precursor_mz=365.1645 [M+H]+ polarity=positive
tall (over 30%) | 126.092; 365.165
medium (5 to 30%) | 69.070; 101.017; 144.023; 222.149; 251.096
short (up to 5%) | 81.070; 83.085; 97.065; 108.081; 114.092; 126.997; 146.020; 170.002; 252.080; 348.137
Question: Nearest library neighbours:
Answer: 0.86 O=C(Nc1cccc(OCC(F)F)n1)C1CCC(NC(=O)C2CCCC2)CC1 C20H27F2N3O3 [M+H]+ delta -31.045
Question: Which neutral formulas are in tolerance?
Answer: C17H24N4O3S (+0.9 ppm), C14H28ClF3N2OS (+2.5 ppm), C14H22F6N2O2 (-3.6 ppm), C24H25ClO (-6.0 ppm), C17H24F4N2S (-6.6 ppm); 78 CHNOPSFCl formulas within 10 ppm
Question: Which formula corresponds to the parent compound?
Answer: C17H24N4O3S
Question: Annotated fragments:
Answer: 348.137 C17H22N3O3S+; 251.096 C11H15N4OS+; 222.149 C13H20NO2+; 144.023 C4H6N3OS+; 126.997 C4H3N2OS+; 126.092 C7H12NO+; 101.017 C3H5N2S+; 69.070 C5H9+
Question: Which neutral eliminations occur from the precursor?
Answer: H3N (ammonia) to 348.137
Question: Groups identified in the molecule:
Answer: amide; thiazole
Question: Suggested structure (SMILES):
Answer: NC(=O)c1cnc(NC(=O)C2CCC(NC(=O)C3CCCC3)CC2)s1
Question: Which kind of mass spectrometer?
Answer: Bruker timsTOF Pro 2
Question: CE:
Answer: 20/40/60 eV combined
Question: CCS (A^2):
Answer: 188.8
